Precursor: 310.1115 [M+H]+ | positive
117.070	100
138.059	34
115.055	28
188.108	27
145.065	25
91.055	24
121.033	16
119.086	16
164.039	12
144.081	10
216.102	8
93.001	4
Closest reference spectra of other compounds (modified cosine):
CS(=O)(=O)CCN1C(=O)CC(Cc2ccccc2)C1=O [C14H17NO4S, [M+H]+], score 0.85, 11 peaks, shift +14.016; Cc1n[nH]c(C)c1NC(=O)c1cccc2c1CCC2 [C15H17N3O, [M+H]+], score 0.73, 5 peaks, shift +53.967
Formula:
C15H19NO4S
Structure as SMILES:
CCS(=O)(=O)CCN1C(=O)CC(C)(c2ccccc2)C1=O
Instrument:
Bruker timsTOF Pro 2
Which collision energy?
40 eV
CCS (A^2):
165.6
